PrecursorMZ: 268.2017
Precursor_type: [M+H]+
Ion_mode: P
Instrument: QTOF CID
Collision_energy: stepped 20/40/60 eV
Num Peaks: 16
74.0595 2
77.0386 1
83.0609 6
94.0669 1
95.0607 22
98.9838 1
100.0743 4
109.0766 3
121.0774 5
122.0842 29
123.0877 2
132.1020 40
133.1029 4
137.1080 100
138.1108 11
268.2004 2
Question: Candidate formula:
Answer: C14H25N3O2
Question: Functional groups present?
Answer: methoxy; tertiary amine; morpholine; pyrazole
Question: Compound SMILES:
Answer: COCC1CN(Cc2c[nH]nc2C(C)(C)C)CCO1
